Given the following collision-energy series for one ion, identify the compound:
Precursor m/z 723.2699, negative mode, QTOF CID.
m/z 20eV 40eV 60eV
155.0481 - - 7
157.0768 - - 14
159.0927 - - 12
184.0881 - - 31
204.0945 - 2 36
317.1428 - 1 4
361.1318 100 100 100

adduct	[2M-H]-
formula	C17H19FN4O4
smiles	CCCc1nc(C(=O)N2CCOC(C(=O)O)C2)nn1-c1ccccc1F
